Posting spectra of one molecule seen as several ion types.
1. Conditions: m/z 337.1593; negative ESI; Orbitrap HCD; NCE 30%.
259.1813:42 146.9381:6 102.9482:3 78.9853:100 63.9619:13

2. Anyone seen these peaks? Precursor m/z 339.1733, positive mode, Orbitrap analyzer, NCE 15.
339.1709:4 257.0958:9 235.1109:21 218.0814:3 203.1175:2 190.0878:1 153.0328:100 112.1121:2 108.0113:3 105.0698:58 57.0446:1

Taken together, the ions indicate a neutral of 338.1666 from 337.1593 as [M-H]-, 338.1660 from 339.1733 as [M+H]+.
- Empirical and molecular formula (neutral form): C17H26N2O3S
- Key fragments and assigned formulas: from the [M-H]- precursor, 259.1813 C16H23N2O-, 78.9853 CH3O2S-, 63.9619 O2S-
- Candidate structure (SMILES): CC(NC(=O)CN(C1CCCCC1)S(C)(=O)=O)c1ccccc1
